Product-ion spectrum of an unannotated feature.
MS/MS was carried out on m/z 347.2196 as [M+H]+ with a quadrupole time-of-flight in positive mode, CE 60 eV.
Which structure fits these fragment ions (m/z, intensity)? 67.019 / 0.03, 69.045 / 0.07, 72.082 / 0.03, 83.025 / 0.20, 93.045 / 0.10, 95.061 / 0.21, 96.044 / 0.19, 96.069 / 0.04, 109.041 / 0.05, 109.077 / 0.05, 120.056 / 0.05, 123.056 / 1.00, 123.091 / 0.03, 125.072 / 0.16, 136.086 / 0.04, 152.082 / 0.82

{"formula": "C17H26N6O2", "smiles": "CCN1CCOC(CNc2nc(C)cc(OC)n2)C1c1cnn(C)c1"}
